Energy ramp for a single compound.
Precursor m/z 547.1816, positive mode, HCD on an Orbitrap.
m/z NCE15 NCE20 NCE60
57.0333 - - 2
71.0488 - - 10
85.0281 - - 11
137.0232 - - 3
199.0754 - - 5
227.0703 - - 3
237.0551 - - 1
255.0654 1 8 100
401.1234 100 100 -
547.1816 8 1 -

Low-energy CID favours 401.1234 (C21H21O8+), whereas high-energy CID favours 255.0654 (C15H11O4+).
{"adduct": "[M+H]+", "fragments": "401.1234 C21H21O8+; 255.0654 C15H11O4+; 85.0281 C4H5O2+; 71.0488 C4H7O+", "formula": "C27H30O12", "smiles": "c1(OC2OC(C)C(O)C(O)C2O)ccc2c(=O)c(-c3ccc(OC4OC(C)C(O)C(O)C4O)cc3)coc2c1", "main_family": "Streptomycetaceae"}
